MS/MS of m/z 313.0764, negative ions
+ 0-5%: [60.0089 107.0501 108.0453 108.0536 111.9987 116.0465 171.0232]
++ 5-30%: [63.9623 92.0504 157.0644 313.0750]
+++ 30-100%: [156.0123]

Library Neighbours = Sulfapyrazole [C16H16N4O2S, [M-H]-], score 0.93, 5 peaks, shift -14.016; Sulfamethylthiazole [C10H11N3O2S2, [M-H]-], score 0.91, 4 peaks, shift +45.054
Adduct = [M-H]-
Candidate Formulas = C15H14N4O2S (-0.2 ppm), C13H8F2N8 (-1.0 ppm), C14H16ClFN2O3 (+1.0 ppm); 30 CHNOPSFCl formulas within 5 ppm
Formula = C15H14N4O2S
Class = Azoles / Pyrazoles
Name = sulfaphenazole
Smiles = Nc1ccc(S(=O)(=O)Nc2ccnn2-c2ccccc2)cc1
Instrument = Orbitrap ID-X
Collision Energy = 45% (normalized)
